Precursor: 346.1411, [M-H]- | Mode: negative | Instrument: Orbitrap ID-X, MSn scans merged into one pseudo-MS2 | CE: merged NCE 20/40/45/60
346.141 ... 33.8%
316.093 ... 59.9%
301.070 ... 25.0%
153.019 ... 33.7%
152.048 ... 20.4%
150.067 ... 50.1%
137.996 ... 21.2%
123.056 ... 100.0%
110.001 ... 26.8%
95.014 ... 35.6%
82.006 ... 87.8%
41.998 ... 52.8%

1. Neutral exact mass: 347.1481
2. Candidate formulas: C9H23ClFN7O4 (-0.1 ppm), C17H21N3O5 (+0.7 ppm), C10H18F5N7O (-2.7 ppm), C18H22FN3OS (+4.7 ppm); 30 CHNOPSFCl formulas within 5 ppm
3. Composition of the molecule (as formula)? C17H21N3O5
4. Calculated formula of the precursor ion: C17H20N3O5-
5. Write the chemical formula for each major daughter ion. 316.093 C15H14N3O5-; 123.056 C6H7N2O-; 41.998 CNO-
6. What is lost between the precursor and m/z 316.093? C2H6
7. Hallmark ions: 41.998 = cyanate
8. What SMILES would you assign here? COc1cc(C(=O)NCc2nc(=O)c(C)c(C)[nH]2)cc(OC)c1OC
